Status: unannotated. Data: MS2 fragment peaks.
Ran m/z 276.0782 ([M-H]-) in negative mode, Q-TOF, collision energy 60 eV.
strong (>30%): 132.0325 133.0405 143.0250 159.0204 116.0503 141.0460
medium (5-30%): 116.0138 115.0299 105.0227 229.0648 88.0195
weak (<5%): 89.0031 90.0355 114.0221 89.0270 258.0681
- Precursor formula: C16H10N3O2-
- Formula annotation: C16H11N3O2
- Which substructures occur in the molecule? amide, phenol, nitrile, benzene ring, indole
- Proposed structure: N#Cc1ccc(O)c(NC(=O)c2ccc3[nH]ccc3c2)c1
- Known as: N-(5-cyano-2-hydroxyphenyl)-1H-indole-5-carboxamide
